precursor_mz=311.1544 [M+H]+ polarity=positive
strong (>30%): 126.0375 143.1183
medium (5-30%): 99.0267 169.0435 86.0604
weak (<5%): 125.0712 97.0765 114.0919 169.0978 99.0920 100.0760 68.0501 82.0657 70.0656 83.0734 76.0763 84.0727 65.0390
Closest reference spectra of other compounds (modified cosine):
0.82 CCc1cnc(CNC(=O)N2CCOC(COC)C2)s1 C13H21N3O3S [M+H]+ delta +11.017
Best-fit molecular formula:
C14H22N4O2S
Diagnostic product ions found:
100.0760 = methylene-morpholinium
Structure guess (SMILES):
C(=O)(NCc1ncc(CC)s1)N1CC2OCCN(C)C2C1
Instrument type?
Bruker timsTOF Pro 2
Energy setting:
40 eV
Collision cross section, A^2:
176.0
